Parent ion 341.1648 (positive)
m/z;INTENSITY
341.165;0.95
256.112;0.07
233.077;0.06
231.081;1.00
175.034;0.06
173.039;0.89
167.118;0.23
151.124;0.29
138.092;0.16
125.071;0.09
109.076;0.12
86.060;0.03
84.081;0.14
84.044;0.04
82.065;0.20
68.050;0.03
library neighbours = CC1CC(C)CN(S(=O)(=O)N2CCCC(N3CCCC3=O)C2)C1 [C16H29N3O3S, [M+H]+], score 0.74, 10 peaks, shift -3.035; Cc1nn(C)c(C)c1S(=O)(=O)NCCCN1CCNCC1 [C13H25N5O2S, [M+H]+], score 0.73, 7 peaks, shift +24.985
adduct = [M+H]+
formula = C15H24N4O3S
fragments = 231.081 C9H15N2O3S+; 167.118 C9H15N2O+; 151.124 C9H15N2+; 138.092 C8H12NO+; 125.071 C6H9N2O+; 109.076 C6H9N2+; 84.081 C5H10N+; 82.065 C5H8N+
smiles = Cc1nn(C)c(C)c1S(=O)(=O)N1CCCC(N2CCCC2=O)C1
instrument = Bruker timsTOF Pro 2
collision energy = stepped 20/40/60 eV
ccs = 173.2
